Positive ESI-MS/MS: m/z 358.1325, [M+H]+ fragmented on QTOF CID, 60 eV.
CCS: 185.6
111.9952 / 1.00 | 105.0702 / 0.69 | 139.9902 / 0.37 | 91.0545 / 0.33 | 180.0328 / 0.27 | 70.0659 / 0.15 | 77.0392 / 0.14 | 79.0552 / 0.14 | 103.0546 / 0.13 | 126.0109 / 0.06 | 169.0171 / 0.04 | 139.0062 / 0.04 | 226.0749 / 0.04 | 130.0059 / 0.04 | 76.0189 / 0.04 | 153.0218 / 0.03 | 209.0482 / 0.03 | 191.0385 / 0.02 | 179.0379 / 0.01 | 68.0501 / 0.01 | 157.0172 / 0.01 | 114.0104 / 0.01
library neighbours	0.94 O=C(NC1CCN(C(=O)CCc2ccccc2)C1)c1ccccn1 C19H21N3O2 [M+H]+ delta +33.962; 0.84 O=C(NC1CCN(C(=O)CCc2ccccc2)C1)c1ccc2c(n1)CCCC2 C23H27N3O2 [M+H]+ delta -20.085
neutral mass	357.1244
formula	C19H20ClN3O2
precursor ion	C19H21ClN3O2+
diagnostic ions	91.0545 = benzyl/tropylium; 77.0392 = phenyl; 70.0659 = pyrrolinium (proline/pyrrolidine immonium)
rdbe	11
smiles	C1CC(NC(=O)c2ccc(Cl)cn2)CN1C(=O)CCc1ccccc1
name	5-chloro-N-[1-(3-phenylpropanoyl)pyrrolidin-3-yl]pyridine-2-carboxamide
